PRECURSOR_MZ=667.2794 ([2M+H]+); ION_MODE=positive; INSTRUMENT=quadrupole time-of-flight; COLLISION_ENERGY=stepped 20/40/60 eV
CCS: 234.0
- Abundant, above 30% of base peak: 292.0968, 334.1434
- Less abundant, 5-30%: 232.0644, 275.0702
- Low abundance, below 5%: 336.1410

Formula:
C16H20ClN5O
Anyone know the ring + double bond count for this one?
9
Putative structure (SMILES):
Cc1c(Cl)cnc(N2CCC3C(C2)NC(=O)N3C(C)C)c1C#N
